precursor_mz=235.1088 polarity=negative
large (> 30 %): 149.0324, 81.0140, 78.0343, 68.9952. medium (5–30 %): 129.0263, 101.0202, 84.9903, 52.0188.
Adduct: [M-H]-
Formula: C12H16N2O3
Precursor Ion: C12H15N2O3-
Fragments: 78.0343 C5H4N-
Smiles: CC(C)(C)CNC(=O)c1ccc(C(=O)O)nc1
Instrument: Orbitrap ID-X
Collision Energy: NCE 60
